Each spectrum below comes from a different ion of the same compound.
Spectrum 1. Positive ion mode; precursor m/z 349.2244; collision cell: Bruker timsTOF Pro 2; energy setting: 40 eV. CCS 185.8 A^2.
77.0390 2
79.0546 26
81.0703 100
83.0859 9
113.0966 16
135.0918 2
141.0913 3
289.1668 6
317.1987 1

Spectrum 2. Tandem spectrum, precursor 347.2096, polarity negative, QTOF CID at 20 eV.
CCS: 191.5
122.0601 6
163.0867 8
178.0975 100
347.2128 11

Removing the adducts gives 348.2171 from 349.2244 as [M+H]+, 348.2169 from 347.2096 as [M-H]-.
1. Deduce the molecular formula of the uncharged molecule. C18H28N4O3
2. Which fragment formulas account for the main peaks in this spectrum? from the [M-H]- precursor, 178.0975 C9H12N3O-, 163.0867 C9H11N2O-, 122.0601 C7H8NO-
3. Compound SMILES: CNC(=O)C1CN(C(=O)C2(CCOC)CCC2)CC1c1cnn(C)c1
